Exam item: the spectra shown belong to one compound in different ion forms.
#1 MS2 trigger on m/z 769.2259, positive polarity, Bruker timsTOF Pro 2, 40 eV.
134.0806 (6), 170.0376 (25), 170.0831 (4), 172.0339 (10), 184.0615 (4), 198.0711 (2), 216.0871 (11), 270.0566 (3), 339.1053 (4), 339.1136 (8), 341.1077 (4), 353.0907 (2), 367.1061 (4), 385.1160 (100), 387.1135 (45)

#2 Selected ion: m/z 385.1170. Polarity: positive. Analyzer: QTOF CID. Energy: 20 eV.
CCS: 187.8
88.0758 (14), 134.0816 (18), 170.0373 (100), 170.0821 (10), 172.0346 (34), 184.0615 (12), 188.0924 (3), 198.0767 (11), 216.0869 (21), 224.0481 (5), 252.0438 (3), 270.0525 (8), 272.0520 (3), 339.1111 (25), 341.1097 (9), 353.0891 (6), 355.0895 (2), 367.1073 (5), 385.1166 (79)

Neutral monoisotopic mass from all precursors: 384.1093 from 769.2259 as [2M+H]+; 384.1097 from 385.1170 as [M+H]+.
Question: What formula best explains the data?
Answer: C17H21ClN2O6
Question: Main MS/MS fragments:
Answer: from the [2M+H]+ precursor, 385.1160 C17H22ClN2O6+; 367.1061 C17H20ClN2O5+; 216.0871 C9H14NO5+; 170.0376 C8H9ClNO+; 134.0806 C5H12NO3+
Question: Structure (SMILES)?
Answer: COCC(C)(NC(=O)C1CC(=O)N(c2cc(Cl)ccc2OC)C1)C(=O)O
